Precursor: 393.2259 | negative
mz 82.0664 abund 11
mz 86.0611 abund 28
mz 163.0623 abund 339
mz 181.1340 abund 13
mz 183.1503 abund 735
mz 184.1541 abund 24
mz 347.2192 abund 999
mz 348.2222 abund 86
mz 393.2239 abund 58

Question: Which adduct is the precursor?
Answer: [M+HCOO]-
Question: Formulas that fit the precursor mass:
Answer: C17H28N6O2 (+0.9 ppm), C16H33ClN4O2 (-4.3 ppm), C16H32N2O6 (+4.8 ppm); 21 CHNOPSFCl formulas within 10 ppm
Question: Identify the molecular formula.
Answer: C17H28N6O2
Question: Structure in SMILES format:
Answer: CC(C)C(=O)NCC1CCCN(C(=O)NCCNc2ncccn2)C1
Question: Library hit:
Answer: 3-[(2-methylpropanamido)methyl]-N-{2-[(pyrimidin-2-yl)amino]ethyl}piperidine-1-carboxamide
Question: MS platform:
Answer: Bruker timsTOF Pro 2
Question: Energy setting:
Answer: stepped 20/40/60 eV
Question: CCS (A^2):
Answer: 197.9
